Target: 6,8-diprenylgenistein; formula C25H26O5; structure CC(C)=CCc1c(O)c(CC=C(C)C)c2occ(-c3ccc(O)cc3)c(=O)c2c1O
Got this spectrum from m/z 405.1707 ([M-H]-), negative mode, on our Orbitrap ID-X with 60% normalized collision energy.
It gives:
Moderate (5 to 30%): 133.030	135.045	251.070 [C16H11O3-]	263.070 [C17H11O3-]	281.044 [C16H9O5-]	295.060 [C17H11O5-]	335.091 [C20H15O5-]	347.090	349.106 [C21H17O5-]	361.106	389.138 [C24H21O5-]
Intense (over 30%): 307.060
